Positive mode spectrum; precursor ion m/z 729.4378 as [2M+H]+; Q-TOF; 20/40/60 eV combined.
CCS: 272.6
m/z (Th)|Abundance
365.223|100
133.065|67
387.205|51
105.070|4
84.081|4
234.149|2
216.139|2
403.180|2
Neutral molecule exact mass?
364.2151
Formula:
C23H28N2O2
Main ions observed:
365.223 C23H29N2O2+, 133.065 C9H9O+, 105.070 C8H9+, 84.081 C5H10N+
SMILES:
Cc1cccc(C(=O)NC2(C)CCN(C(=O)c3cccc(C)c3C)C2)c1C
